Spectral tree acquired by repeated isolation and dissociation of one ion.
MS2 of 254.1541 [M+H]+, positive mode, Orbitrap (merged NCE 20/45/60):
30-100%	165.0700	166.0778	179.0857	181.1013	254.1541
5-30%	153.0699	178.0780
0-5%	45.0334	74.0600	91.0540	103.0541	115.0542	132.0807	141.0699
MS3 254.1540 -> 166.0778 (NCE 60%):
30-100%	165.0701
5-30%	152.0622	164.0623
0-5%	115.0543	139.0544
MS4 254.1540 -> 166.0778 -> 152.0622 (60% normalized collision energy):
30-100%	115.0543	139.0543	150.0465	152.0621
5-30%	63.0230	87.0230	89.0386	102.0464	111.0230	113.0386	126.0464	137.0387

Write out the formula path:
C17H20NO+ -(C4H10NO)-> C13H10+ -(CH2)-> C12H8+
Formula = C17H19NO
Class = Organonitrogen compounds / Amines
Smiles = c12ccccc1CN(C)CCOC2c1ccccc1
Name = Nefopam
